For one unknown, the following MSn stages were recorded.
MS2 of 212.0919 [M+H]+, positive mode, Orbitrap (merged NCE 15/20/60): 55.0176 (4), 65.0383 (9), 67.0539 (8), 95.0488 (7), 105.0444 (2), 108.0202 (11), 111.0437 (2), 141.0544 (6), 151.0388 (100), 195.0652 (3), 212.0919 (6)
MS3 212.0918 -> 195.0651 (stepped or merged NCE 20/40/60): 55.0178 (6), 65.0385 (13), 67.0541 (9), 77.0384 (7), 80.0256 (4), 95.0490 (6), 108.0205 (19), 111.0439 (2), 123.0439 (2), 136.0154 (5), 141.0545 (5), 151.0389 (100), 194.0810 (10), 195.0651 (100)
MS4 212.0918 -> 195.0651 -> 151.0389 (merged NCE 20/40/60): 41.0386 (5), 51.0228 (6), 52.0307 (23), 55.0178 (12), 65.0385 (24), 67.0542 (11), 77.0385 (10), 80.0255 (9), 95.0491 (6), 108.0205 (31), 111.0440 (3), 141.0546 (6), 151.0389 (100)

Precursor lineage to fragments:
C10H14NO4+ -(H3N)-> C10H11O4+ -(C2H4O)-> C8H7O3+
What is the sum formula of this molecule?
C10H13NO4
Library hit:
Bryonamide B
Annotation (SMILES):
COc1cc(C(=O)NCCO)ccc1O
